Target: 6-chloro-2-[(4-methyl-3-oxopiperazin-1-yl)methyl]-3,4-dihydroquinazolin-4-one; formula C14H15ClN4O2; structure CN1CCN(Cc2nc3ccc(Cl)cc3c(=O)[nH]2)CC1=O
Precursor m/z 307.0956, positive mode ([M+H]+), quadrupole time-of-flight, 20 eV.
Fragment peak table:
99.092|30 C5H11N2+
113.072|9 C5H9N2O+
127.087|84 C6H11N2O+
195.033|6 C9H8ClN2O+
234.044|5 C11H9ClN3O+
236.059|17 C11H11ClN3O+
279.101|55 C13H16ClN4O+
289.085|5 C14H14ClN4O+
307.096|100 C14H16ClN4O2+
CCS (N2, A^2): 172.4
